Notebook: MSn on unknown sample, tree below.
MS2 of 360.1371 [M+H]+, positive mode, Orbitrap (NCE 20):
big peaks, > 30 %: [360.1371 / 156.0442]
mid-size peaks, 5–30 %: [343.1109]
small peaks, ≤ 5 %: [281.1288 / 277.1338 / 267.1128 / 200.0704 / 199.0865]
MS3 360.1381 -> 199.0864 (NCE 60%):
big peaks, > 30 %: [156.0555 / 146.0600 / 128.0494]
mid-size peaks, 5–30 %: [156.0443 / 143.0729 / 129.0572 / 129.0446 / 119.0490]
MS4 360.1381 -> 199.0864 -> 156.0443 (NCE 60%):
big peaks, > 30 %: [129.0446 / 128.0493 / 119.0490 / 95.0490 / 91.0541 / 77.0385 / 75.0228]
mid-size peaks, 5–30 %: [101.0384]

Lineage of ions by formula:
C18H22N3O3S+ -(C6H11NO2S)-> C12H11N2O+ -(C2H5N)-> C10H6NO+
Q: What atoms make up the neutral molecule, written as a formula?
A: C18H21N3O3S
Q: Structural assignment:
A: N=S1(=O)CCC2(CC1)CN(C(=O)c1ccc3ccncc3c1)CCO2
